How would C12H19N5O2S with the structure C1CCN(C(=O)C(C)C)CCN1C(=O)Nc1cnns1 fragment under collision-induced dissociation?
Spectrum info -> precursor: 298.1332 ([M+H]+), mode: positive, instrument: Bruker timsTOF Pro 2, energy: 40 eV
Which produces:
71.9907:7 84.0809:6 99.0555:10 99.0923:18 101.1077:42 127.0873:67 127.9919:100 128.1076:12 157.0436:3 171.1499:3 197.1287:6 200.0856:13
